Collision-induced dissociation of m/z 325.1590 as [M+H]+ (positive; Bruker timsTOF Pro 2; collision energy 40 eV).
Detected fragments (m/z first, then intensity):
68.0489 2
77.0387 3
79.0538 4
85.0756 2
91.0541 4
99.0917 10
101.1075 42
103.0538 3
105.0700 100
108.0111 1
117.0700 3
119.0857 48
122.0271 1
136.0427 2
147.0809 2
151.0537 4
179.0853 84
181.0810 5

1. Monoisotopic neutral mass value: 324.1508
2. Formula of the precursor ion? C16H25N2O3S+
3. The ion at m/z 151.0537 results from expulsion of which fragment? C12H14O
4. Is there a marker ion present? 91.0541 = benzyl/tropylium, 77.0387 = phenyl
5. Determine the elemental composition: C16H24N2O3S
6. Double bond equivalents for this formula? 6
7. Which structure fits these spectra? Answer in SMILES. Cc1ccc(CCC(=O)N2CCCN(S(C)(=O)=O)CC2)cc1
8. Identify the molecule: 1-(4-methanesulfonyl-1,4-diazepan-1-yl)-3-(4-methylphenyl)propan-1-one
